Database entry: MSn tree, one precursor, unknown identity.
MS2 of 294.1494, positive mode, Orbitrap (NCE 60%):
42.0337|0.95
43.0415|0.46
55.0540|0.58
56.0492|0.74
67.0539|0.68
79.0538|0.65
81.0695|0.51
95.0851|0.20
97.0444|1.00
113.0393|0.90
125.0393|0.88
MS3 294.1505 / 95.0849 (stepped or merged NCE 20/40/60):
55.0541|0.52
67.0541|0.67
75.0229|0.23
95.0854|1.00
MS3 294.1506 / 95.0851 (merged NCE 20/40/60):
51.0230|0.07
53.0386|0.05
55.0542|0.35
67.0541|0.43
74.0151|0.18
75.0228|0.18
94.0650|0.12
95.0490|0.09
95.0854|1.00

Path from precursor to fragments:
C16H21FNO3+, minus C9H10FNO3 gives C7H11+
C16H21FNO3+, minus C9H10FNO3 gives C7H11+
1. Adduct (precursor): [M+H]+
2. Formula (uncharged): C16H20FNO3
3. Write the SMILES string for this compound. O=C(COc1cccc(F)c1)N1CC(C2CCOCC2)C1
